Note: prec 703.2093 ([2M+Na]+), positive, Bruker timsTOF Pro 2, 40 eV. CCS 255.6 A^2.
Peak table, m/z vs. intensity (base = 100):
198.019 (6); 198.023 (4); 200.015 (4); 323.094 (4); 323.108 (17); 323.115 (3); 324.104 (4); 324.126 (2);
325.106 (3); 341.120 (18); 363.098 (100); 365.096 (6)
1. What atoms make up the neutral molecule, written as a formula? C15H20N2O5S
2. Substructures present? carboxylic acid; amide; sulfonamide; benzene ring; pyrrolidine
3. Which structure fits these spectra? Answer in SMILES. CC(=O)Nc1ccc(S(=O)(=O)N2CCCC2CCC(=O)O)cc1
4. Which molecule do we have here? 3-[1-(4-acetamidobenzenesulfonyl)pyrrolidin-2-yl]propanoic acid
